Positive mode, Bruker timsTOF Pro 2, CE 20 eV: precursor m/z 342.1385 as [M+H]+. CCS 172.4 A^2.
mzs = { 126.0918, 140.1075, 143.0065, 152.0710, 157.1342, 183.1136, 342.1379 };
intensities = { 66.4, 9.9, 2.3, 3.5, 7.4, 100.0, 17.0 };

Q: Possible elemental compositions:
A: C17H19N5OS (+0.6 ppm), C16H21ClFN3O2 (+1.7 ppm), C9H23N7O3S2 (+2.5 ppm); 52 CHNOPSFCl formulas within 10 ppm
Q: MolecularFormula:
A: C16H21ClFN3O2
Q: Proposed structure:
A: CNC(=O)CC1CCN(C(=O)NCc2ccc(Cl)cc2F)CC1
